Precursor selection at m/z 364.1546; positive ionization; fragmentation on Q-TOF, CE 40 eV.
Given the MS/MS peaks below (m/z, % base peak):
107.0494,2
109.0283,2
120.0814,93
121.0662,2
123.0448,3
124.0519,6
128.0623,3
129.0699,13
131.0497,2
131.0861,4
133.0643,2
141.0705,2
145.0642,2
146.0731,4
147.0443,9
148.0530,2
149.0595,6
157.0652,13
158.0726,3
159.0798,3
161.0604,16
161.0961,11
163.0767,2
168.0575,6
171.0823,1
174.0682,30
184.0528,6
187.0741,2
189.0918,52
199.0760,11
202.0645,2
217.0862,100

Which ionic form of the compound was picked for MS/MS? [M+H-NH3]+. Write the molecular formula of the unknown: C22H24N2O4. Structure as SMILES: COc1ccc2c(c1)C1(CCO2)CC1C(=O)NC(C)(C(N)=O)c1ccccc1.
